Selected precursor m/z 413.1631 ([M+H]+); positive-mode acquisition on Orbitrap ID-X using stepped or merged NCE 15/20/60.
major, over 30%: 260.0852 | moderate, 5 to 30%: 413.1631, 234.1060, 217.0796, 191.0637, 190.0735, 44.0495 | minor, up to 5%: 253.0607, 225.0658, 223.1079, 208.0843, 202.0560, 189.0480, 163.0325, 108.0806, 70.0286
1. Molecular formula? C21H24N4O3S
2. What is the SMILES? c1cc(NC(=O)NCCn2nc(-c3ccsc3)cc2C2CC2)c(OC)c(OC)c1
